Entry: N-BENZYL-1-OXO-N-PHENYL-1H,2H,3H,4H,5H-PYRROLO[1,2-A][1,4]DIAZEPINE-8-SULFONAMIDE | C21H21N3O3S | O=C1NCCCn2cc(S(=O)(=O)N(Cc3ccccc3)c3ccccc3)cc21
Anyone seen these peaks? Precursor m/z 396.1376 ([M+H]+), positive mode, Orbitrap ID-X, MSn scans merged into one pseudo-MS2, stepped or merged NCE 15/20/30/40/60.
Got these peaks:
56.0494 7 C3H6N+
65.0385 17
77.0384 2 C6H5+
80.0490 2 C5H6N+
91.0540 100 C7H7+
104.0491 7 C7H6N+
106.0648 4 C7H8N+
133.0758 3 C8H9N2+
150.0783 7 C8H10N2O+
151.0865 2 C8H11N2O+
163.0865 4
165.0662 10
182.0964 10 C13H12N+
183.1043 13
186.0913 3
213.0330 9 C8H9N2O3S+
241.1336 68
303.0802 3 C15H15N2O3S+
318.0911 2 C15H16N3O3S+
396.1377 61 C21H22N3O3S+
